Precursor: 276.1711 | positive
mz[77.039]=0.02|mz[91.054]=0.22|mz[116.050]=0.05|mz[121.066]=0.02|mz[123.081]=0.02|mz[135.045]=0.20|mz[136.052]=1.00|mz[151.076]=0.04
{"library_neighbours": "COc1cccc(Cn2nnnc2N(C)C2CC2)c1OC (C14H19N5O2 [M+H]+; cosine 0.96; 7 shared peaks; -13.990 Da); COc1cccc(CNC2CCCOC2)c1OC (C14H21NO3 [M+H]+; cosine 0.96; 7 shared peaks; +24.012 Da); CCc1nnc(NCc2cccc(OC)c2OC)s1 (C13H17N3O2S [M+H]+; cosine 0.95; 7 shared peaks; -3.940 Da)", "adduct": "[M+H]+", "candidate_formulas": "C15H21N3O2 (+1.6 ppm), C12H22FN3O3 (-2.5 ppm), C13H26NO3P (-4.4 ppm), C10H22ClN7 (+4.7 ppm), C10H21F4N3O (+6.4 ppm); 8 CHNOPSFCl formulas within 10 ppm", "formula": "C15H21N3O2", "groups": "methoxy, secondary amine, benzene ring, pyrazole", "smiles": "COc1cccc(CNC(C)Cn2cccn2)c1OC", "instrument": "Bruker timsTOF Pro 2", "collision_energy": "40 eV", "ccs": "161.5"}
